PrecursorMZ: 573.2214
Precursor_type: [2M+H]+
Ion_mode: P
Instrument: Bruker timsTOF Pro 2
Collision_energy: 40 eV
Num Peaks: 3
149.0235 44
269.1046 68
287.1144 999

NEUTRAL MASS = 286.1066
FORMULA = C14H14N4O3
RDBE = 10
SMILES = c1(C(=O)N2CCn3c(C)nnc3C2)cccc(C(=O)O)c1
